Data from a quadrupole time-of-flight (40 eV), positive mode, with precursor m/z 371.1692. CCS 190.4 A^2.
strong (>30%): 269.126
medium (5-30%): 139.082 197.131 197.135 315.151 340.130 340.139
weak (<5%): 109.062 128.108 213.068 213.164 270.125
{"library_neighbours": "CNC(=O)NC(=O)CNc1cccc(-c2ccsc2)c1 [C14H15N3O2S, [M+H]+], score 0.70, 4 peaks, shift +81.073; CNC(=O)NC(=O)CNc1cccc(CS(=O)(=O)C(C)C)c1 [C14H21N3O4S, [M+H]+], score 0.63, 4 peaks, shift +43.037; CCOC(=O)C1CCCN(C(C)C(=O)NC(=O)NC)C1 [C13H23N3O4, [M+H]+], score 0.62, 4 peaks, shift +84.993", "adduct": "[M+Na]+", "neutral_mass": "348.1798", "formula": "C17H24N4O4", "fragments": "340.130 C16H19N3NaO4+; 270.125 C15H16N3O2+; 269.126 C14H18N2NaO2+; 128.108 C7H14NO+; 109.062 C5H10NaO+", "rdbe": "8", "smiles": "c1c(NCC(=O)NC(=O)NC)cccc1C(=O)N1CCC(CO)CC1"}
